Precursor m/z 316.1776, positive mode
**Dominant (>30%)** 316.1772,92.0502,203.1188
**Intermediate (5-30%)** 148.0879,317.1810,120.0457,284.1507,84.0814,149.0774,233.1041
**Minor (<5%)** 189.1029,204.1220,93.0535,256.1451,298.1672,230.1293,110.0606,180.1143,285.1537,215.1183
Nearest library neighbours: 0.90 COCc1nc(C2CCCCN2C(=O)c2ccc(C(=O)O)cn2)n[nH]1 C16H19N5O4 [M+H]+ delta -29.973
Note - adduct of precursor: [M+H]+
Monoisotopic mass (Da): 315.1695
Possible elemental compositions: C10H27Cl2N7 (-0.6 ppm), C16H21N5O2 (+2.5 ppm), C11H22ClN9 (+5.2 ppm), C11H21F4N5O (+6.7 ppm), C15H25NO6 (+6.8 ppm); 23 CHNOPSFCl formulas within 10 ppm
Composition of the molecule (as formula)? C16H21N5O2
Fragment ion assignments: 284.1507 C15H18N5O+, 203.1188 C12H15N2O+, 148.0879 C8H10N3+, 120.0457 C7H6NO+, 92.0502 C6H6N+
Notable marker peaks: 84.0814 = tetrahydropyridinium (piperidine type)
Total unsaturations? 9
What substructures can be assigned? amide; methoxy; pyridine; piperidine
Annotation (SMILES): COCc1n[nH]c(C2CCCCN2C(=O)c2cccc(C)n2)n1
What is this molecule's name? 2-{2-[3-(methoxymethyl)-1H-1,2,4-triazol-5-yl]piperidine-1-carbonyl}-6-methylpyridine
Instrument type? Bruker timsTOF Pro 2
Collision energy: 20/40/60 eV combined
CCS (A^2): 174.0
